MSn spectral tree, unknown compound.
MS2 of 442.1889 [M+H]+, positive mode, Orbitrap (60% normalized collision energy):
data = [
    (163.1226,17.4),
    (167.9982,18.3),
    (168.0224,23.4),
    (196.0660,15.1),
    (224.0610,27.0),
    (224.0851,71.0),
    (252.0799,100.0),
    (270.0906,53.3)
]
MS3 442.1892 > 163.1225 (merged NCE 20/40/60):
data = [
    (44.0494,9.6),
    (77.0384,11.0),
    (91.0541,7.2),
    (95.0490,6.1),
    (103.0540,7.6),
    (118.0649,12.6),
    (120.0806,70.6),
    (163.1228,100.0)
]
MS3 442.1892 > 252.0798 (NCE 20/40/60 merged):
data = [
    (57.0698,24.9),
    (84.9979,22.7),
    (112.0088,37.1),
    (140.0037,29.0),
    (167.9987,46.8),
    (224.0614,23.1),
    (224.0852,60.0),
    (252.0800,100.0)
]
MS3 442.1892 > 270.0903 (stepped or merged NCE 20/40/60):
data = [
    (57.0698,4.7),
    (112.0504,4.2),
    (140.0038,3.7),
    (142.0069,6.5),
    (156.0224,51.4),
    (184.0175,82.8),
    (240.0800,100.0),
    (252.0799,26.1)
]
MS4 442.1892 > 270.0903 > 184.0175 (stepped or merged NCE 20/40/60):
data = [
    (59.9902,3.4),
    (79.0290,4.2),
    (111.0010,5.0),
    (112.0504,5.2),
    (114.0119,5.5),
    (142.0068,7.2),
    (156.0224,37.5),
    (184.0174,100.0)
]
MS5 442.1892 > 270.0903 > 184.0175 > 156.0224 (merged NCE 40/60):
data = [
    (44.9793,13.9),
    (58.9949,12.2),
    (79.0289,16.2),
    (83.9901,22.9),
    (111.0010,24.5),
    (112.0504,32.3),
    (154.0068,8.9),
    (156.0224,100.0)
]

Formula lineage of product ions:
C22H28N5O3S+ -(C12H13N3O3S)-> C10H15N2+
C22H28N5O3S+ -(C11H14N2O)-> C11H14N3O2S+
{"formula": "C22H27N5O3S", "smiles": "O=c1c2c(cnn1CC(=O)N1CCN(c3ccccc3)CC1)SCC(=O)N2CC(C)C"}
